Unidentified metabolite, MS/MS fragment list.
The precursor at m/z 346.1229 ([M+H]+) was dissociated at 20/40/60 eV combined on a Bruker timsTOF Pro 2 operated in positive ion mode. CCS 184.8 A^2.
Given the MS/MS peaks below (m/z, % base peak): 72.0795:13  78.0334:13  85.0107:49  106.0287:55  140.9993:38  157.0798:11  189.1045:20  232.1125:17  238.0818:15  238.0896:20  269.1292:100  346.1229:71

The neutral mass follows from [M+H]+ as 346.1229 - 1.0073 = 345.1156 Da.
Filtering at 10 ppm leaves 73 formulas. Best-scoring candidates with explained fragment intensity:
C14H20FN3O4S -0.7 ppm, 100%
C17H19N3O3S +2.6 ppm, 100%
C13H18F2N5O2P -2.9 ppm, 100%
Tied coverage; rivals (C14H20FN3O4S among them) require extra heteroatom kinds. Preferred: C17H19N3O3S, +2.6 ppm, RDBE 10.
My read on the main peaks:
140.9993 C6H5O2S+, loss of C11H15N3O
106.0287 C6H4NO+, loss of C11H16N2O2S
85.0107 C4H5S+, loss of C13H15N3O3
78.0334 C5H4N+, loss of C12H16N2O3S
72.0795 C4H10N+, loss of C13H10N2O3S
Structural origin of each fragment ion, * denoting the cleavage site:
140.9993 *C(=O)c1ccc(SC)o1
106.0287 *C(=O)c1ccncc1
78.0334 *c1ccncc1
With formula C17H19N3O3S, the structure that explains the spectrum is CSc1ccc(C(=O)NC2CCN(C(=O)c3ccncc3)CC2)o1.
